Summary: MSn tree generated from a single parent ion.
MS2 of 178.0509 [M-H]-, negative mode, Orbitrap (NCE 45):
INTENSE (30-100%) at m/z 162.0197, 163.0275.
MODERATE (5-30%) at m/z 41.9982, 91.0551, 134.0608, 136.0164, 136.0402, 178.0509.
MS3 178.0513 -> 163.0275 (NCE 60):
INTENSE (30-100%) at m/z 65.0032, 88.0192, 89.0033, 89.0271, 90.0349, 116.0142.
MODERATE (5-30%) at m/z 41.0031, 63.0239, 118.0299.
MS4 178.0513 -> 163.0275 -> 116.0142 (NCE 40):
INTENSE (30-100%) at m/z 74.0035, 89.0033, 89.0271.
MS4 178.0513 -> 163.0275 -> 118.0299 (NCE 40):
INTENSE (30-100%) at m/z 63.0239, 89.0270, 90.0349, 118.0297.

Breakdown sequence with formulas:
C9H8NO3- -(CH3)-> C8H5NO3- -(CH3O2)-> C7H2NO-
C9H8NO3- -(CH3)-> C8H5NO3- -(CHO2)-> C7H4NO-
Q: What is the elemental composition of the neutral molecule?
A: C9H9NO3
Q: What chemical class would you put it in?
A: Isoindoles
Q: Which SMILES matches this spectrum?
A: CC1NC(=O)c2cc(O)cc(O)c21
Q: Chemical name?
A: 4,6-Dihydroxy-3-methyl-2,3-dihydroisoindol-1-one
